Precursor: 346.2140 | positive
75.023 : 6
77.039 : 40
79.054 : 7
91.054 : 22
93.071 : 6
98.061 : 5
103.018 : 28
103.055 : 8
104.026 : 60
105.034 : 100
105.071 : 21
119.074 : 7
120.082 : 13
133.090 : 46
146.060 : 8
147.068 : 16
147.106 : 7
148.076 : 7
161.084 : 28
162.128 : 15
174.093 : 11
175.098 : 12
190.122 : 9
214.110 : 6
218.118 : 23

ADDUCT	[M+H]+
CANDIDATE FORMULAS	C19H27F4N (-3.6 ppm), C19H27N3O3 (+4.3 ppm), C15H31F3NO2P (+6.6 ppm); 27 CHNOPSFCl formulas within 10 ppm
FORMULA	C19H27N3O3
PRECURSOR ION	C19H28N3O3+
SMILES	CCCN(CC)C(=O)c1ccc(C(=O)NCC2CCCC(=O)N2)cc1
INSTRUMENT	Bruker timsTOF Pro 2
COLLISION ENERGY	60 eV
CCS	182.7
